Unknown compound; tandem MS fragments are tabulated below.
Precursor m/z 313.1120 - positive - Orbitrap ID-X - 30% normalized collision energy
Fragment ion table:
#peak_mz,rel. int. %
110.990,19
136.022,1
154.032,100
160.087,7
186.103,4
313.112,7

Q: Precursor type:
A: [M+H]+
Q: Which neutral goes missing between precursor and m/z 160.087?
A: C7H7NOS
Q: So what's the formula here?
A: C16H16N4OS
Q: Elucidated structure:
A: Cc1cc(-c2cccnc2)nn1CCNC(=O)c1ccsc1
